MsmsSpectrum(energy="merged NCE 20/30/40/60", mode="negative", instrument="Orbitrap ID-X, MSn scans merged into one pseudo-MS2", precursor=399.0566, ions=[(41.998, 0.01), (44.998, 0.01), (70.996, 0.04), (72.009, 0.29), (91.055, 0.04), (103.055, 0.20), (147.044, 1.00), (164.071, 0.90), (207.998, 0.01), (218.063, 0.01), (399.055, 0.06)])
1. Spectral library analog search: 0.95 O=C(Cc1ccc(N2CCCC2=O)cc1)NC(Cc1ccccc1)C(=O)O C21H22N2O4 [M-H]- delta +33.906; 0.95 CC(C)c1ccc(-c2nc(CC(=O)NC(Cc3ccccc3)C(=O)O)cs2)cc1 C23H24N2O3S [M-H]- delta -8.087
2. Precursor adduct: [M-H]-
3. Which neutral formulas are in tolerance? C20H17ClN2O3S (-2.4 ppm), C19H14FN2O5P (+3.6 ppm), C12H17N8O2PS2 (-3.7 ppm); 124 CHNOPSFCl formulas within 5 ppm
4. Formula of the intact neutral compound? C20H17ClN2O3S
5. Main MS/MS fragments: 164.071 C9H10NO2-; 147.044 C9H7O2-; 103.055 C8H7-; 91.055 C7H7-; 72.009 C2H2NO2-
6. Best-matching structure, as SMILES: O=C(Cc1csc(-c2ccc(Cl)cc2)n1)NC(Cc1ccccc1)C(=O)O
